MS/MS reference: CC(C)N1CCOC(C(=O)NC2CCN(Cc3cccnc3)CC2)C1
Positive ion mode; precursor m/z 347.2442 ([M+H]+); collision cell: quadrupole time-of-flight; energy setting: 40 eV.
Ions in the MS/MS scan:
- > 30 %: 175.124 [C11H15N2+] 173.129 [C8H17N2O2+] 94.066 [C6H8N+] 92.050 [C6H6N+] 128.108 [C7H14NO+]
- 5–30 %: 86.061 [C4H8NO+] 82.066 [C5H8N+] 347.245 [C19H31N4O2+] 131.083 [C5H11N2O2+]
- ≤ 5 %: 158.118 [C8H16NO2+] 254.186 [C13H24N3O2+] 121.077 [C7H9N2+]
CCS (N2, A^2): 189.7
